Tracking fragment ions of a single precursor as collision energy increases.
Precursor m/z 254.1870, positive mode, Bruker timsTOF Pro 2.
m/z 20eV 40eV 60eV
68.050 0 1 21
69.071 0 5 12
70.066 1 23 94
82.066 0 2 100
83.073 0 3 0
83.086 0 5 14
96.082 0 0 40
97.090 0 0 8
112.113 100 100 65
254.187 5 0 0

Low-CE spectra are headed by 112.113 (C7H14N+); high-CE spectra are headed by 82.066 (C5H8N+).
Adduct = [M+H]+
Fragments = 112.113 C7H14N+; 96.082 C6H10N+; 83.086 C6H11+; 82.066 C5H8N+; 70.066 C4H8N+; 69.071 C5H9+; 68.050 C4H6N+
Formula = C13H23N3O2
Smiles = CC1CCNC(C)C1NCCN1C(=O)CCC1=O
